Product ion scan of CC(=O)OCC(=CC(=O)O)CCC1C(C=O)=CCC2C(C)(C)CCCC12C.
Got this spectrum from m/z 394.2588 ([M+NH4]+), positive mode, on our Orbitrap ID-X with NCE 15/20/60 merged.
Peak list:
69.0695 54 C5H9+
81.0695 65 C6H9+
93.0694 23 C7H9+
95.0851 52 C7H11+
105.0695 48 C8H9+
109.1008 30 C8H13+
117.0696 25 C9H9+
119.0852 36 C9H11+
123.1164 28 C9H15+
131.0852 30 C10H11+
137.1322 22 C10H17+
143.0854 23 C11H11+
145.1008 30 C11H13+
147.0801 28 C10H11O+
157.1008 25 C12H13+
195.1226 49
299.2008 43 C20H27O2+
317.2113 999 C20H29O3+
359.2214 27 C22H31O4+
377.2324 62 C22H33O5+
